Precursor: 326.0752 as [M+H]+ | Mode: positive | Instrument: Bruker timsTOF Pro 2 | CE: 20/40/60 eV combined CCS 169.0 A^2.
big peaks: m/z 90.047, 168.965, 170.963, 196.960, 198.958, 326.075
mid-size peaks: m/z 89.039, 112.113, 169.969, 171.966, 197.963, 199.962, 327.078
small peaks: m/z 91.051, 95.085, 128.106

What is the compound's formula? C15H20BrNO2. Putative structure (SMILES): Cc1cc(Br)cc(C(=O)N2CC(CO)CCC2C)c1.
